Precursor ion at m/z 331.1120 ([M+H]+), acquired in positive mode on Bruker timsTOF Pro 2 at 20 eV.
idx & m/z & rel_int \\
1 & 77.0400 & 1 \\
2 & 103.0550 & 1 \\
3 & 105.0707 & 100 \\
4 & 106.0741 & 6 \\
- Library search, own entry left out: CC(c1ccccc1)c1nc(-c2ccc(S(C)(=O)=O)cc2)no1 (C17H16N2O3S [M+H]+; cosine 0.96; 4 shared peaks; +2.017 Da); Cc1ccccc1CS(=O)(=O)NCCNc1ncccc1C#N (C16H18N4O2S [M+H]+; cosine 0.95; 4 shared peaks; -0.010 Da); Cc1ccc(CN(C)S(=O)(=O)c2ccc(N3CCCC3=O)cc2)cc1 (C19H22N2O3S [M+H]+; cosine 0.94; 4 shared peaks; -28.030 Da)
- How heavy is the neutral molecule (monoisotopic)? 330.1038
- Formulas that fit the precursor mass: C10H24ClN4O2PS (+0.3 ppm), C10H18N8OS2 (+0.7 ppm), C14H16F6O2 (-2.2 ppm), C17H18N2O3S (+2.8 ppm), C13H22F3O2PS (+5.2 ppm); 74 CHNOPSFCl formulas within 10 ppm
- Predicted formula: C17H18N2O3S
- Identify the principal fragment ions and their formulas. 105.0707 C8H9+
- SMILES: Cc1ccccc1CN(C)S(=O)(=O)Cc1noc2ccccc12
